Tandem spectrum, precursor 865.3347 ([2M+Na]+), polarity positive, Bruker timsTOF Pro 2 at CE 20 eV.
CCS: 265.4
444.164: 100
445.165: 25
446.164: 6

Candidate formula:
C20H22F3N5O2
